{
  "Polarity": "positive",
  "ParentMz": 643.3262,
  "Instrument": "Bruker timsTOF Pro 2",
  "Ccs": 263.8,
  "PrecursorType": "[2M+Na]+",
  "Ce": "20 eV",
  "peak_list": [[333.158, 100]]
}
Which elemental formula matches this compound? C19H22N2O2.
